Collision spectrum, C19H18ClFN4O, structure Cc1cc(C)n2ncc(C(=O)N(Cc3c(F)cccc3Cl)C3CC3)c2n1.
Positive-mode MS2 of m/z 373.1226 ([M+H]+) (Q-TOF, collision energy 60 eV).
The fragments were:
Strong [above 30% of base peak] at m/z 174.067.
Medium [5-30%] at m/z 119.061 / 146.072.
Weak [below 5%] at m/z 78.035 / 92.050.
CCS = 180.7
